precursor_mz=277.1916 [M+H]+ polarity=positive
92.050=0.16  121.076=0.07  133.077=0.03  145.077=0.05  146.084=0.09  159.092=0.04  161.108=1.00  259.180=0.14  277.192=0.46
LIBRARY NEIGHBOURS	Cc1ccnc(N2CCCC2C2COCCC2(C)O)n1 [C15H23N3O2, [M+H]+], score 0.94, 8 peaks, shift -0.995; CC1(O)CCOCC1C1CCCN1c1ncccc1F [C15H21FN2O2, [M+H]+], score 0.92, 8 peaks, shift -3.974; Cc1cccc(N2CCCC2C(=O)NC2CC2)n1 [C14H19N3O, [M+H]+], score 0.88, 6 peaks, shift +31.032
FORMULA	C16H24N2O2
FRAGMENTS	259.180 C16H23N2O+; 161.108 C10H13N2+; 146.084 C9H10N2+; 121.076 C7H9N2+; 92.050 C6H6N+
SMILES	Cc1ccnc(N2CCCC2C2COCCC2(C)O)c1
INSTRUMENT	Bruker timsTOF Pro 2
COLLISION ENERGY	20/40/60 eV combined
CCS	161.5
